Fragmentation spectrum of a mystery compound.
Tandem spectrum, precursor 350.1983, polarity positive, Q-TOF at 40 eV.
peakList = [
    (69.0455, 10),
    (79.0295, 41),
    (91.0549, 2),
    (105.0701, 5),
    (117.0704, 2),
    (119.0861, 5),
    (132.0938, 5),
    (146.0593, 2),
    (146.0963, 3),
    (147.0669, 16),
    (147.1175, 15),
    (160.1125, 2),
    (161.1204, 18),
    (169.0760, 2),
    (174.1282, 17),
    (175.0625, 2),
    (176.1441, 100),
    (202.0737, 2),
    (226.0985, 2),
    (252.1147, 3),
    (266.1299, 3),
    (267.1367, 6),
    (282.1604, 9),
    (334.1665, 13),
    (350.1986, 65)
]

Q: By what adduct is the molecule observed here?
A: [M+H]+
Q: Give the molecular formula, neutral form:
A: C20H23N5O
Q: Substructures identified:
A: amide, benzene ring, imidazole
Q: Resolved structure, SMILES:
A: CN(Cc1ccc(C(C)(C)C)cc1)C(=O)c1ccc(-n2ccnc2)nn1
